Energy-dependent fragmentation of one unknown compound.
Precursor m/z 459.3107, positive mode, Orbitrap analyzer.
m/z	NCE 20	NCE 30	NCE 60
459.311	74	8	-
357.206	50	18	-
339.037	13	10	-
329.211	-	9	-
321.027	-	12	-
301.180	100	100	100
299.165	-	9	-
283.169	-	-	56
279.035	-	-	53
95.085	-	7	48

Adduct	[M+H-H2O]+
Fragments	357.206 C22H29O4+, 301.180 C19H25O3+, 283.169 C19H23O2+, 95.085 C7H11+
Formula	C28H44O6
Class	Lipids and lipid-like molecules > Steroids and steroid derivatives > Bile acids, alcohols and derivatives
Smiles	C=C(CC(O)C(C)(O)C1CCC2(O)C3=CC(=O)C4CC(O)C(O)CC4(C)C3CCC12C)C(C)C
Name	Ergosta-7,24(28)-dien-6-one, 2,3,14,20,22-pentahydroxy-, (2beta,3beta,5beta,22R)-
Main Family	Polyporaceae
